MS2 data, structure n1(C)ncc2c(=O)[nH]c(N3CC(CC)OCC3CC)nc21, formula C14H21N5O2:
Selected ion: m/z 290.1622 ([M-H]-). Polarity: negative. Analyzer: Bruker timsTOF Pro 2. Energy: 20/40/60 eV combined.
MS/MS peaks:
msms = [(95.0623,0.31),(149.0464,0.04,"C6H5N4O-"),(164.0577,0.12,"C6H6N5O-"),(165.0419,0.58),(178.0735,0.20,"C7H8N5O-"),(188.0575,0.13,"C8H6N5O-"),(218.1052,0.55,"C10H12N5O-"),(232.1207,0.09,"C11H14N5O-"),(272.1508,0.11,"C14H18N5O-"),(290.1624,1.00,"C14H20N5O2-")]
Ion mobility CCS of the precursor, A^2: 174.9
